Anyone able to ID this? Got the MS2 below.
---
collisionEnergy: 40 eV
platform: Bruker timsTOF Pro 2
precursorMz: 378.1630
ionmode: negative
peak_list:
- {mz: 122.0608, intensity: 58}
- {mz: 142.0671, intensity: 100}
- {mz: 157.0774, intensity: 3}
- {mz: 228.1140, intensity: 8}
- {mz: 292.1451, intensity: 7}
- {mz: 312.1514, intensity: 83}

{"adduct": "[M+HCOO]-", "fragments": "312.1514 C18H19FN3O-; 292.1451 C18H18N3O-; 228.1140 C13H14N3O-; 142.0671 C7H9FNO-; 122.0608 C7H8NO-", "formula": "C18H21F2N3O", "smiles": "Cc1cc(-n2cccn2)ccc1CNC(=O)CC1CCC(F)(F)C1"}
